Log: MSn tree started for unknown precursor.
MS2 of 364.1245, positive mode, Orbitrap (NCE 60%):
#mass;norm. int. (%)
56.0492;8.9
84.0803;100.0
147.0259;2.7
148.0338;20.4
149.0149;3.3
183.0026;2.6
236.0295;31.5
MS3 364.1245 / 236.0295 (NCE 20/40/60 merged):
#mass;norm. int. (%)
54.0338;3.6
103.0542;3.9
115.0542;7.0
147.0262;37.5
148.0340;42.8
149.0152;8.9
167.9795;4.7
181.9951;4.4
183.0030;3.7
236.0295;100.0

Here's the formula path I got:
C18H23ClN3OS+, minus C6H12N2O gives C12H11ClNS+
Identify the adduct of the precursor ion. [M+H]+. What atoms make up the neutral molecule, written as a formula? C18H22ClN3OS. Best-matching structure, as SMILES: C(=O)(NC(C)c1nc(-c2ccc(Cl)cc2)c(C)s1)C1CCCCN1.
